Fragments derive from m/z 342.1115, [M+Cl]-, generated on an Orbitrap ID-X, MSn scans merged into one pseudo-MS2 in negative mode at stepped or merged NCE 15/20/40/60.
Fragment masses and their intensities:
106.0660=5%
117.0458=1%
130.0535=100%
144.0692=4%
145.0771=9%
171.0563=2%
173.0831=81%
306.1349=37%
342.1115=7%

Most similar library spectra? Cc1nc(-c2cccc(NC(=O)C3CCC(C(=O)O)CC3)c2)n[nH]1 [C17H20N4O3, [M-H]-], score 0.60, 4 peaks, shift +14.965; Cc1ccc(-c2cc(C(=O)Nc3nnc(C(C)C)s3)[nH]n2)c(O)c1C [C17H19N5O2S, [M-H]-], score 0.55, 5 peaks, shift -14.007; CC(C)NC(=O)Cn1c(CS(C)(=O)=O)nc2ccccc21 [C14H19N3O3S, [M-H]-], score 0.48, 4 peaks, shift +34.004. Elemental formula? C17H17N5O. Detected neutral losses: ClH (hydrogen chloride) to 306.1349. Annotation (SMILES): Cc1cn(-c2ccc(NC(=O)Nc3ccccc3C)cc2)nn1. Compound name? DDX3-IN-1.
